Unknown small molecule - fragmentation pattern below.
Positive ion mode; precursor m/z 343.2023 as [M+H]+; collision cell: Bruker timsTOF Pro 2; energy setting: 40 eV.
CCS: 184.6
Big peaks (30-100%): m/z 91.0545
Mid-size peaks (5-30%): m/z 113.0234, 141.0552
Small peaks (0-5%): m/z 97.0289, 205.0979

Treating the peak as [M+H]+ leaves a neutral of 343.2023 - 1.0073 = 342.1950 Da.
Got 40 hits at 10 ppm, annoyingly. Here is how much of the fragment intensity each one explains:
C20H26N2O3 +2.0 ppm, 100%
C18H31O4P -2.8 ppm, 100%
C19H31ClO3 -3.4 ppm, 100%
In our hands C20H26N2O3 and C18H31O4P covered the product ions equally; we went with C20H26N2O3 (+2.0 ppm, RDBE 9).
Diagnostic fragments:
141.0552 C7H9O3+, loss of C13H18N2
113.0234 C5H5O3+, loss of C15H22N2
91.0545 C7H7+, loss of C13H20N2O3; benzyl/tropylium
Substructure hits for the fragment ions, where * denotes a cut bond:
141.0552 *C(=O)C1(C(=O)OCC)CC1
113.0234 *OC(=O)C1(C(*)=O)CC1
91.0545 *Cc1ccccc1
Top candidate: ethyl 1-[(3aR,6aS)-5-benzyl-octahydropyrrolo[3,4-c]pyrrole-2-carbonyl]cyclopropane-1-carboxylate, C20H26N2O3, SMILES CCOC(=O)C1(C(=O)N2CC3CN(Cc4ccccc4)CC3C2)CC1
